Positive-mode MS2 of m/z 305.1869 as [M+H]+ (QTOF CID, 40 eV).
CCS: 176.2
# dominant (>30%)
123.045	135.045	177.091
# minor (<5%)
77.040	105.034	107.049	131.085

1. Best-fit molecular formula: C17H24N2O3
2. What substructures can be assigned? amide; tertiary amine; benzene ring; pyrrolidine
3. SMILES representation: N(C(C)=O)C1CCN(Cc2ccc3c(c2)OCCCCO3)C1
